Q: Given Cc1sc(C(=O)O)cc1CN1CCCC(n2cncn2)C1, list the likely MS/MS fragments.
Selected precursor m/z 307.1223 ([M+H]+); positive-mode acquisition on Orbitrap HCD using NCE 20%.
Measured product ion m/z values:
    84.0807 | 64
    153.1134 | 2
    155.0159 | 100
    224.0490 | 2
    238.0896 | 42
    307.1223 | 9
